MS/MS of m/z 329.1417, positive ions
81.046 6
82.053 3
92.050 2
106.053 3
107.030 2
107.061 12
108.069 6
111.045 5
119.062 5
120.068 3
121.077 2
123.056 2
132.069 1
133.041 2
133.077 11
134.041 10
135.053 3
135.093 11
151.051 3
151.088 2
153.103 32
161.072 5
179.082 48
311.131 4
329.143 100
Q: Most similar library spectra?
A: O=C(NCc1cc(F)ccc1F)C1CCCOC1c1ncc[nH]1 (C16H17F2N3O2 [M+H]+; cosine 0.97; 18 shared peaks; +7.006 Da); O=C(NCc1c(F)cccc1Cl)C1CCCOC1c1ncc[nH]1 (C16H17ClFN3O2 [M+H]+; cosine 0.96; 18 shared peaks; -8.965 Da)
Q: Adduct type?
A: [M+H]+
Q: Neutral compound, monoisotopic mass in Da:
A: 328.1336
Q: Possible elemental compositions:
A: C12H20F4N4S (-0.2 ppm), C17H17FN4O2 (+2.6 ppm), C11H19F3N4O4 (-4.3 ppm), C20H16N4O (+6.1 ppm), C14H18F6N2 (-9.1 ppm); 51 CHNOPSFCl formulas within 10 ppm
Q: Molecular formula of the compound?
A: C17H17FN4O2
Q: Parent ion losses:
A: H2O (water) to 311.131
Q: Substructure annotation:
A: amide, nitrile, benzene ring, imidazole, aryl fluoride
Q: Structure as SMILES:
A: N#Cc1ccc(CNC(=O)C2CCCOC2c2ncc[nH]2)cc1F
Q: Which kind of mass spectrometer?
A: Bruker timsTOF Pro 2
Q: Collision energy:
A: 20/40/60 eV combined
Q: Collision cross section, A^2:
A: 180.2
